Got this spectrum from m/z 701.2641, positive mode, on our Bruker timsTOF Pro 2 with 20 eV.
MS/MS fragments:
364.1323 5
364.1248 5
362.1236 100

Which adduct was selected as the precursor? [2M+Na]+. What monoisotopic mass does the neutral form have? 339.1365. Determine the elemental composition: C14H21N5O3S.
